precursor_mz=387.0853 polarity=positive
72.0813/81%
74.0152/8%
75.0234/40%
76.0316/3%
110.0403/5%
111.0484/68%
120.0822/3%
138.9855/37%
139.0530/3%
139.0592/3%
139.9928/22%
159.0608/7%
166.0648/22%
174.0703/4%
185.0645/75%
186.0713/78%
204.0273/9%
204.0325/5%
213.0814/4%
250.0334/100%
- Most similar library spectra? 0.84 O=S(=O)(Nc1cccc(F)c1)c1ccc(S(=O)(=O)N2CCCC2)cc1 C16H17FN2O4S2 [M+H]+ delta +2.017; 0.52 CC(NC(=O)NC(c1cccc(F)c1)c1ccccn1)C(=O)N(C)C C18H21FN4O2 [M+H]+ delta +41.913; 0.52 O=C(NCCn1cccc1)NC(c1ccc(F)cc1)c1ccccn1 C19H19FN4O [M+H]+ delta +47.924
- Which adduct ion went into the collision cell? [M+H]+
- Formula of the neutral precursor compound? C16H19FN2O4S2
- Substructure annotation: aniline nitrogen; sulfonamide; benzene ring; aryl fluoride
- Top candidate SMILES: CCN(CC)S(=O)(=O)c1ccc(S(=O)(=O)Nc2cccc(F)c2)cc1
- Instrument: Bruker timsTOF Pro 2
- Which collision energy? 40 eV
- Collision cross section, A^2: 185.8
